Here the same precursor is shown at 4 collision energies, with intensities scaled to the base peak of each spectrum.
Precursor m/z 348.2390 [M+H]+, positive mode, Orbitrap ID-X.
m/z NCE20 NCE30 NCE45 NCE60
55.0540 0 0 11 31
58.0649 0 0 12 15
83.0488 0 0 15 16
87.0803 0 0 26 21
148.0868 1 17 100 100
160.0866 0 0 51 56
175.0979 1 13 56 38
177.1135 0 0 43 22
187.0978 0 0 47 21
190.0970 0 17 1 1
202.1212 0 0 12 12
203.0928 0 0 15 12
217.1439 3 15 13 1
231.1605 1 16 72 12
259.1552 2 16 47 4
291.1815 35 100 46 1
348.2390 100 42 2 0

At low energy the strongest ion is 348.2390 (C18H30N5O2+), but at high energy 148.0868 (C8H10N3+) outgrows it.
FRAGMENTS	291.1815 C15H23N4O2+, 259.1552 C14H19N4O+, 231.1605 C13H19N4+, 217.1439 C12H17N4+, 203.0928 C10H11N4O+, 202.1212 C11H14N4+, 190.0970 C10H12N3O+, 187.0978 C10H11N4+
FORMULA	C18H29N5O2
SMILES	CCC(C)(OC)C(=O)N1CCc2nc(N3CCN(C)CC3)ncc2C1
